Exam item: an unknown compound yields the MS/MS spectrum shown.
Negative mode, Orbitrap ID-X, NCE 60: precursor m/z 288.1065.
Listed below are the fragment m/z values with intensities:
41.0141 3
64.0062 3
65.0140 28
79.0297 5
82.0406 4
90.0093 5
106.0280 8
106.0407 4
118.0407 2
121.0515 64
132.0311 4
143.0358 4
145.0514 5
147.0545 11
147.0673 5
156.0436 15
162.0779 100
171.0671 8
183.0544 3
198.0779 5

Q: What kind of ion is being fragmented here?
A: [M-H]-
Q: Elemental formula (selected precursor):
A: C11H13F3N5O-
Q: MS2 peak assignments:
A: 171.0671 C9H7N4-, 162.0779 C7H8N5-, 156.0436 C8H4N4-, 147.0673 C7H7N4-, 147.0545 C6H5N5-, 145.0514 C7H5N4-, 143.0358 C7H3N4-
Q: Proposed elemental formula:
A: C11H14F3N5O
Q: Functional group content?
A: alcohol; pyrazole; pyrimidine; trifluoromethyl
Q: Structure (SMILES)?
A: Cc1nc(NC(CO)CC(F)(F)F)c2cnn(C)c2n1
